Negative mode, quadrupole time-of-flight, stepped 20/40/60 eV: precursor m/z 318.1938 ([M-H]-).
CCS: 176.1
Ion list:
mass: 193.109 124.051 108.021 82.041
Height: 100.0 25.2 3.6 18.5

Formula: C16H25N5O2
Groups: amide, urea, pyrrolidine, pyrazole
Name: 3-(3-acetamido-1H-pyrazol-1-yl)-N-(2-methylcyclopentyl)pyrrolidine-1-carboxamide
Smiles: CC(=O)Nc1ccn(C2CCN(C(=O)NC3CCCC3C)C2)n1
